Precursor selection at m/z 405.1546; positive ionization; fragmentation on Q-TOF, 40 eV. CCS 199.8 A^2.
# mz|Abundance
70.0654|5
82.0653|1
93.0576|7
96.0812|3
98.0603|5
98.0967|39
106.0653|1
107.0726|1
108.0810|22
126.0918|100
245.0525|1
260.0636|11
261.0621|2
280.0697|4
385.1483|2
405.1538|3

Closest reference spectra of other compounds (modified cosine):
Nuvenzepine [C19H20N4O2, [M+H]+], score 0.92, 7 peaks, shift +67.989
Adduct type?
[M+H]+
Which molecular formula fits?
C20H19F3N4O2
What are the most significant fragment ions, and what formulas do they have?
280.0697 C13H9F3N3O+; 98.0967 C6H12N+; 70.0654 C4H8N+
2D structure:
CN1CCC(c2nc(-c3ccc(Oc4ccccc4C(F)(F)F)nc3)no2)CC1
Library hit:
5-[5-(1-methylpiperidin-4-yl)-1,2,4-oxadiazol-3-yl]-2-[2-(trifluoromethyl)phenoxy]pyridine
